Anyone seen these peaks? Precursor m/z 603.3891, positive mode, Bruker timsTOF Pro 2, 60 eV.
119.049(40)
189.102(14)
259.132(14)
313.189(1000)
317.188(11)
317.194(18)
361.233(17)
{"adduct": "[2M+Na]+", "formula": "C17H26N2O2", "smiles": "N#CCC1(O)CCN(C(=O)C2CCC3CCCCC3C2)C1"}
